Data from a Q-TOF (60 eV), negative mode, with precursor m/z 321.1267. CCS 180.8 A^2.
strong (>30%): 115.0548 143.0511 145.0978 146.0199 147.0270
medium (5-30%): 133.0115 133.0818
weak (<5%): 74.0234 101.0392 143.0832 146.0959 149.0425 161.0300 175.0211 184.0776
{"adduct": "[M-H]-", "neutral_mass": "322.1351", "formula": "C16H22N2O3S", "precursor_ion": "C16H21N2O3S-", "smiles": "CN(C)CCN(CC(=O)O)C(=O)C1SCCc2ccccc21"}
